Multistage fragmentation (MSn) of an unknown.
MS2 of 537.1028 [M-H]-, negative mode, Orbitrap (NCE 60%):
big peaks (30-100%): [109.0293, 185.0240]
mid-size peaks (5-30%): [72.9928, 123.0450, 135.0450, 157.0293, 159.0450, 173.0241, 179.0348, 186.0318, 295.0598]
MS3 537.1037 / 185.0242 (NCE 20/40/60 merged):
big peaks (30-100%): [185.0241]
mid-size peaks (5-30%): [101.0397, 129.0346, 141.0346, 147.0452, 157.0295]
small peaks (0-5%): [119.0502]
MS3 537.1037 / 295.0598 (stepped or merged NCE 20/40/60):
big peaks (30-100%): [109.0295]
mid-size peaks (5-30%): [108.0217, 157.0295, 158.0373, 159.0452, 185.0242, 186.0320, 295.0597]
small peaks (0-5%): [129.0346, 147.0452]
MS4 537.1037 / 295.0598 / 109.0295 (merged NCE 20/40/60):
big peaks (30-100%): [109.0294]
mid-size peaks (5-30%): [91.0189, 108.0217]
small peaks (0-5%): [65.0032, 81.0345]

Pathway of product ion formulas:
C27H21O12-, minus C16H16O9 gives C11H5O3-
C27H21O12-, minus C10H10O7 gives C17H11O5-, minus C11H6O3 gives C6H5O2-
1. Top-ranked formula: C27H22O12
2. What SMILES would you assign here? O=C(O)C=Cc1ccc(O)c2c1C(C(=O)OC(Cc1ccc(O)c(O)c1)C(=O)O)C(c1ccc(O)c(O)c1)O2
